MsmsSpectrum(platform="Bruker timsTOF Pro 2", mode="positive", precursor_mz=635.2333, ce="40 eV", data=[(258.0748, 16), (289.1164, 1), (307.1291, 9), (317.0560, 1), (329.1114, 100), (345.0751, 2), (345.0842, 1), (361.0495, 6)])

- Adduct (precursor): [2M+Na]+
- Neutral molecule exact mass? 306.1216
- Empirical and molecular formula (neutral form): C15H18N2O5
- Fragmentation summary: 329.1114 C15H18N2NaO5+; 258.0748 C12H13NNaO4+
- Annotated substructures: carboxylic acid, amide, lactam, benzene ring
- Enter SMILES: CN(CC(=O)O)C(=O)COc1ccc(N2CCCC2=O)cc1
